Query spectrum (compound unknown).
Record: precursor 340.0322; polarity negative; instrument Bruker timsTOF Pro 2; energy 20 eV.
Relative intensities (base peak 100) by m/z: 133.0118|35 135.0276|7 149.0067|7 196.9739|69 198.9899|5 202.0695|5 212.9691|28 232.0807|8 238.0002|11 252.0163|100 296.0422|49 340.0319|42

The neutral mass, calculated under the [M-H]- assumption, is 340.0322 + 1.0073 = 341.0395 Da.
Searched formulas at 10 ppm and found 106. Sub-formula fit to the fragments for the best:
C10H12FNO11 +0.1 ppm, 81%
C14H15NO5S2 +0.9 ppm, 100%
C11H11ClF3N3O4 +1.3 ppm, 92%
C7H16Cl2F2N5O2P +2.4 ppm, 79%
Selected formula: C14H15NO5S2 (error +0.9 ppm, RDBE 8).
Identify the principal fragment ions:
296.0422 C13H14NO3S2-, loss of carbon dioxide (CO2)
252.0163 C11H10NO2S2-, loss of C3H4O3
238.0002 C10H8NO2S2-, loss of C4H6O3
198.9899 C8H7O2S2-, loss of C6H7NO3
196.9739 C8H5O2S2-, loss of C6H9NO3
135.0276 C8H7S-, loss of C6H7NO5S
133.0118 C8H5S-, loss of C6H9NO5S
The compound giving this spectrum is (2R,3S)-4-(1-benzothiophene-3-sulfonyl)-2-methylmorpholine-3-carboxylic acid, C14H15NO5S2, SMILES CC1OCCN(S(=O)(=O)c2csc3ccccc23)C1C(=O)O.
